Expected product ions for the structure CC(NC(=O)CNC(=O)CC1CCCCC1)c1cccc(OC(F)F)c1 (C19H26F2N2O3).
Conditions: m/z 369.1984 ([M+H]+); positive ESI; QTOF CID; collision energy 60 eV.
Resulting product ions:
77.0401:143 91.0557:93 93.0710:78 97.1023:296 103.0556:587 105.0714:31 121.0657:999 123.0617:58 125.0970:88 131.0505:103 171.0623:334
